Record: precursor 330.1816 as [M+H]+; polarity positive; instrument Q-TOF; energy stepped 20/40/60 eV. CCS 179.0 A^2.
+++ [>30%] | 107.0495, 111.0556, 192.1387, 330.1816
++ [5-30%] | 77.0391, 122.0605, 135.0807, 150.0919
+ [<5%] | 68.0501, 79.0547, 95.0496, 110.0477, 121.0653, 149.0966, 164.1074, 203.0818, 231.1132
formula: C18H23N3O3
groups: amide, methoxy, benzene ring, pyrimidine
name: N-[(4-ethoxyphenyl)methyl]-2-methoxy-N-(propan-2-yl)pyrimidine-4-carboxamide
smiles: CCOc1ccc(CN(C(=O)c2ccnc(OC)n2)C(C)C)cc1
